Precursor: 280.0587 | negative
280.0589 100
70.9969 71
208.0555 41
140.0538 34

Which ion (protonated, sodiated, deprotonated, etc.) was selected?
[M-H]-
Elemental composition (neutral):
C12H15N3OS2
Which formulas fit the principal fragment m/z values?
140.0538 C7H10NS-
Which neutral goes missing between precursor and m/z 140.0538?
C5H4N2OS
SMILES:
Cc1cnc(NC(=O)c2sc(C(C)C)nc2C)s1
Instrument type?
Bruker timsTOF Pro 2
Energy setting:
stepped 20/40/60 eV
CCS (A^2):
170.2
